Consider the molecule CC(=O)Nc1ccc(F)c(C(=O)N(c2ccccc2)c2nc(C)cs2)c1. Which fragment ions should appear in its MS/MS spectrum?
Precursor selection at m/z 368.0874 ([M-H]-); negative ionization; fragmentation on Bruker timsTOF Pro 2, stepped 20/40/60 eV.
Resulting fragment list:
high (> 30 %): [151.0430 368.0876 [C19H15FN3O2S-]]
mid (5–30 %): [116.0138 [C7H2NO-] 117.0440 117.0474 136.0203 [C7H3FNO-] 189.0454 277.0675 291.0202 348.0820 [C19H14N3O2S-]]
low (≤ 5 %): [117.0066 210.0779 349.0869 [C19H15N3O2S-]]
